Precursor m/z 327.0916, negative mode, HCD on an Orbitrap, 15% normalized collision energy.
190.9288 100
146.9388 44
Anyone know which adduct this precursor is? [M-H]-
Mass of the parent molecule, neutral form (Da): 328.0994
Candidate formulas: C16H16N4O2S (-1.6 ppm), C17H22Cl2O2 (-2.5 ppm), C10H18ClF5N2O2 (+3.6 ppm); 32 CHNOPSFCl formulas within 5 ppm
Q: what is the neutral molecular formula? C16H16N4O2S
